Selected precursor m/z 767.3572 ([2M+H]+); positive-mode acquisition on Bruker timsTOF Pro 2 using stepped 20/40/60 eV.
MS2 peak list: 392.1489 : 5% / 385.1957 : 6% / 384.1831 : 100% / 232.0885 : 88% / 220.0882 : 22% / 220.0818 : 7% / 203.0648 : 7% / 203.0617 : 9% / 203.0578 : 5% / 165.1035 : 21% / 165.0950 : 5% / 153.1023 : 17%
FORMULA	C20H22FN5O2
SMILES	Cc1c(C(=O)NCC2CCCOC2c2cn[nH]c2)cnn1-c1ccc(F)cc1
